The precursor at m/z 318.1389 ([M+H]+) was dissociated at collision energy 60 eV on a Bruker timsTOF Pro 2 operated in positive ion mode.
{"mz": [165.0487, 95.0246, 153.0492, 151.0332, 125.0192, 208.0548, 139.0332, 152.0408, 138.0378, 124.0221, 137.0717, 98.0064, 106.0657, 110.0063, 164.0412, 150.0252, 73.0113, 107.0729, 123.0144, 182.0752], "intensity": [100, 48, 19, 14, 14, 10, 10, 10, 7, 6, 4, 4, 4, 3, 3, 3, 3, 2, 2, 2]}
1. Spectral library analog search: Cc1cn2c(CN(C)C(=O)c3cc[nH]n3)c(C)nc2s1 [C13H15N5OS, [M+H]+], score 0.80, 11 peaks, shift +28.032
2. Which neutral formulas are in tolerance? C15H25ClNO2P (+1.5 ppm), C15H19N5OS (+1.9 ppm), C15H16FN5O2 (+8.9 ppm); 40 CHNOPSFCl formulas within 10 ppm
3. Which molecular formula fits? C15H19N5OS
4. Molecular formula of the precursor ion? C15H20N5OS+
5. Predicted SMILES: Cc1cn2c(CNC(=O)c3ccn(C(C)C)n3)c(C)nc2s1
